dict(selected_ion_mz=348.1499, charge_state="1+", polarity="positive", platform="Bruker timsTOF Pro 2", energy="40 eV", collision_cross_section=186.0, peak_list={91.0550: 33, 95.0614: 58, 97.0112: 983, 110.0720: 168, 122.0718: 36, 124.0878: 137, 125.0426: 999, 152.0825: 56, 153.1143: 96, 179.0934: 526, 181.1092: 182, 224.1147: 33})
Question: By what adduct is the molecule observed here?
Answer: [M+H]+
Question: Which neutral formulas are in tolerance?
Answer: C13H22FN5O3S (-0.3 ppm), C16H21N5O2S (+3.0 ppm), C20H23ClFNO (-7.5 ppm); 64 CHNOPSFCl formulas within 10 ppm
Question: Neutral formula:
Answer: C16H21N5O2S
Question: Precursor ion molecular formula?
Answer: C16H22N5O2S+
Question: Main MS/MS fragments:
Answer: 181.1092 C8H13N4O+; 179.0934 C8H11N4O+; 153.1143 C7H13N4+; 125.0426 C7H9S+; 124.0878 C6H10N3+; 110.0720 C5H8N3+; 97.0112 C5H5S+; 95.0614 C5H7N2+
Question: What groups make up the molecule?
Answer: lactam; urea; piperazine; thiophene; pyrazole
Question: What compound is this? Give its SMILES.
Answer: CCC(NC(=O)N1CCN(c2cnn(C)c2)C(=O)C1)c1cccs1
